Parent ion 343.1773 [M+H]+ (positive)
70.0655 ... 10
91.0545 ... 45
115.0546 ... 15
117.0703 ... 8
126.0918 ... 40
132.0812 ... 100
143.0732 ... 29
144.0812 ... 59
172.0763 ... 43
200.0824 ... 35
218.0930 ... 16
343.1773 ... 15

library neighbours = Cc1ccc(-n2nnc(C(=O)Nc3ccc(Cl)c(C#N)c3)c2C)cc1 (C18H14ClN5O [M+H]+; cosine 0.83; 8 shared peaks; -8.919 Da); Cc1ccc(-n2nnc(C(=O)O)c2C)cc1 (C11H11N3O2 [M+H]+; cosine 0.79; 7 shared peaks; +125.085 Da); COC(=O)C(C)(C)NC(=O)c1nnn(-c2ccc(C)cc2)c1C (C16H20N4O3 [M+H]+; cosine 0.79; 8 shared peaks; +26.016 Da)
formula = C18H22N4O3
groups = carboxylic acid; amide; benzene ring
smiles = Cc1ccc(-n2nnc(C(=O)N(CC(C)C(=O)O)C3CC3)c2C)cc1
instrument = Bruker timsTOF Pro 2
collision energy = 20/40/60 eV combined
ccs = 183.1
